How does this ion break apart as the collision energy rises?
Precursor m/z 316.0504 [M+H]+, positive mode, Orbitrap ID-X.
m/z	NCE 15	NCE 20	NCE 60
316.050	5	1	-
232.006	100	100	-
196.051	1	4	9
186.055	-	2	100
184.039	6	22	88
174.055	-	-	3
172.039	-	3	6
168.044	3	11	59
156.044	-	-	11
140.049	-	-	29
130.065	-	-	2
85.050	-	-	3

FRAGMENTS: 232.006 C11H6NO3S+, 168.044 C11H6NO+
FORMULA: C13H9N5O3S
SMILES: O=C1Nc2ccc(S(=O)(=O)Nc3ncn[nH]3)c3cccc1c23
NAME: 2-oxo-N-(1H-1,2,4-triazol-5-yl)-1,2-dihydrobenzo[cd]indole-6-sulfonamide
